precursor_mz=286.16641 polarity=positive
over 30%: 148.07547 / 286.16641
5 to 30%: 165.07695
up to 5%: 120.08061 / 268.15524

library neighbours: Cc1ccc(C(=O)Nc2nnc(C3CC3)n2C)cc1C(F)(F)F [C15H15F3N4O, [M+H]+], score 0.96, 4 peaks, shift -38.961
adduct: [M+H]+
candidate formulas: C15H19N5O (+0.6 ppm), C11H24FNO6 (+1.3 ppm), C15H27NS2 (+2.3 ppm); 5 CHNOPSFCl formulas within 5 ppm
formula: C15H19N5O
fragments: 165.07695 C7H9N4O+, 148.07547 C9H10NO+
smiles: Cc1nnc(NC(=O)c2cccc(N(C)C)c2)n1C1CC1
instrument: Orbitrap ID-X
collision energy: 20% (normalized)
